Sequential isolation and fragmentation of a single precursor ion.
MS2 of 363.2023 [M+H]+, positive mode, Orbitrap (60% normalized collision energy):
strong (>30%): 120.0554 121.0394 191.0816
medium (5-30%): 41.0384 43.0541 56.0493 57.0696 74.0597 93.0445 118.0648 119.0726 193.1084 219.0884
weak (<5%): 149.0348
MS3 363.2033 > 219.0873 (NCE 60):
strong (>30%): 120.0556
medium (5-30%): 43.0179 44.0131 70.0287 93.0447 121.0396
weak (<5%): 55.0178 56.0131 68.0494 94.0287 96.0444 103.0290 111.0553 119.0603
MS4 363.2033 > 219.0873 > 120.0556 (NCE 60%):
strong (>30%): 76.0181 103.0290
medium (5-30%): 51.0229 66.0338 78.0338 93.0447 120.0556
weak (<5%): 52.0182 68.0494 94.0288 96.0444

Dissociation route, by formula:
C18H27N4O4+ -(C8H16O2)-> C10H11N4O2+ -(C4H5NO2)-> C6H6N3+
FORMULA	C18H26N4O4
SMILES	c1ccnc(NC(=O)C(C)C)c1C(=O)NC1CN(C(=O)OC(C)(C)C)C1
